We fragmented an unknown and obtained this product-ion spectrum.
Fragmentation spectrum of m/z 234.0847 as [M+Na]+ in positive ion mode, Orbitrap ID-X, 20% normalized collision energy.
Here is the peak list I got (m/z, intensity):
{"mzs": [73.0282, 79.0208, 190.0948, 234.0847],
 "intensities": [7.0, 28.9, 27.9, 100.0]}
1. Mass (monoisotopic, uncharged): 211.0957
2. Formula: C9H13N3O3
3. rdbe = 5
4. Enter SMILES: C1CCC(C(=O)O)C(c2cn(C)nn2)O1
